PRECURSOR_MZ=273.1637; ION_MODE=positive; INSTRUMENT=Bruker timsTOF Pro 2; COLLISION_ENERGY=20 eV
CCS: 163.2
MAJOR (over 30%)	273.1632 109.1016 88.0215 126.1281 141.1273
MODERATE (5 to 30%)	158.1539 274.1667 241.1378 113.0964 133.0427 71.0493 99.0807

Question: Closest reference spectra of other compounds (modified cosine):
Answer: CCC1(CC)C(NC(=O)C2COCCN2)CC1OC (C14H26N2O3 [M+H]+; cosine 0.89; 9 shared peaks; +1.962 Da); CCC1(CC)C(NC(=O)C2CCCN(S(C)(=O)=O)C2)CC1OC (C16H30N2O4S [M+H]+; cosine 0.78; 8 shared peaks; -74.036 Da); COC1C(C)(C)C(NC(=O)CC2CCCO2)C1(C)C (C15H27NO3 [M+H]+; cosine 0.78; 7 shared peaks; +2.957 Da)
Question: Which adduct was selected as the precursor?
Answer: [M+H]+
Question: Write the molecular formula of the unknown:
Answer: C13H24N2O2S
Question: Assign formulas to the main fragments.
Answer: 126.1281 C8H16N+; 109.1016 C8H13+; 88.0215 C3H6NS+
Question: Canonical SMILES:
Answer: CCC1(CC)C(NC(=O)C2CSCN2)CC1OC
